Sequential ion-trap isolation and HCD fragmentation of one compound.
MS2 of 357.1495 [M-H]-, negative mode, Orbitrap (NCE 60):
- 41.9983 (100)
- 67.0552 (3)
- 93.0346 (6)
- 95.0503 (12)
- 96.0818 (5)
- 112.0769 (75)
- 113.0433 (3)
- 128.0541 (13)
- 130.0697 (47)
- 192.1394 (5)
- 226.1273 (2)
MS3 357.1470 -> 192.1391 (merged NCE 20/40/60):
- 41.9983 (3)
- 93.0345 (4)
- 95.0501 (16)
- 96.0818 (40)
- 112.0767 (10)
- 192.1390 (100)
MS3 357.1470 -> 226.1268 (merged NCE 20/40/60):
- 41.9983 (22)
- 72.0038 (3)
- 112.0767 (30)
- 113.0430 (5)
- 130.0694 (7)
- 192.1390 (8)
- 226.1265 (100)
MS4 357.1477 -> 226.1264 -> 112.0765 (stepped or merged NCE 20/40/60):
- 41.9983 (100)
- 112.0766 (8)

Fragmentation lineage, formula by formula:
C16H25N2O5S- -(C4H7NO4S)-> C12H18NO-
C16H25N2O5S- -(C4H5NO4)-> C12H20NOS- -(C6H10S)-> C6H10NO-
Q: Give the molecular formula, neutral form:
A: C16H26N2O5S
Q: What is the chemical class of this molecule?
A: Carboxylic acids and derivatives / Amino acids, peptides, and analogues
Q: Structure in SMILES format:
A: CC1(C)CC1C(=O)NC(=CCCCCSCC(N)C(=O)O)C(=O)O
Q: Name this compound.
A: Cilastatin
